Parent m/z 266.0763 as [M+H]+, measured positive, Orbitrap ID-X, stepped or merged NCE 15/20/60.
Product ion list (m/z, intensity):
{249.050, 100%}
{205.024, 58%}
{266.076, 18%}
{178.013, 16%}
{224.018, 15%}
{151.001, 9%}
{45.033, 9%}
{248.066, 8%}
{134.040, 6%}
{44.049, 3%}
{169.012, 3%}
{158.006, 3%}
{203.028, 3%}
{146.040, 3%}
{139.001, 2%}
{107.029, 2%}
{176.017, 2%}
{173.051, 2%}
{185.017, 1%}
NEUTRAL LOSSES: H3N (ammonia) to 249.050
FORMULA: C12H12FN3OS
SMILES: NCCNC(=O)c1ncsc1-c1cccc(F)c1
